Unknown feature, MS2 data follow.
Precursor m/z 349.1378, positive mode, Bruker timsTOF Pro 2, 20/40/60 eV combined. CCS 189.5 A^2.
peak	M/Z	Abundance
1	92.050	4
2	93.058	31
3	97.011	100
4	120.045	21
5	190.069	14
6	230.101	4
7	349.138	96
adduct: [M+H]+
formula: C21H20N2OS
smiles: O=C(Cc1ccncc1)N(Cc1cccs1)C1Cc2ccccc2C1
